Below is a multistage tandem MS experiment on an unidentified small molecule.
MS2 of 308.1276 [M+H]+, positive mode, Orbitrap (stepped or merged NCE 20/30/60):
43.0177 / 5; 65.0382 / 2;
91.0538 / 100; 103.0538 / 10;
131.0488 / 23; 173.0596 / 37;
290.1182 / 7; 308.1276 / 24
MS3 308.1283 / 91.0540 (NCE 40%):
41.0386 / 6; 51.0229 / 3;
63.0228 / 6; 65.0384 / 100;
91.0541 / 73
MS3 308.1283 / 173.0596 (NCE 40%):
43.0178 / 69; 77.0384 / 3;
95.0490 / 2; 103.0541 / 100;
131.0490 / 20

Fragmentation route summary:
C19H18NO3+, minus C12H11NO3 gives C7H7+
C19H18NO3+, minus C8H9NO gives C11H9O2+
Molecular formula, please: C19H17NO3. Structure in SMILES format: c1ccccc1C1C(C(C)=O)=C(O)C(=O)N1Cc1ccccc1. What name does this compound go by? 4-acetyl-1-benzyl-3-hydroxy-5-phenyl-1,5-dihydro-2H-pyrrol-2-one.
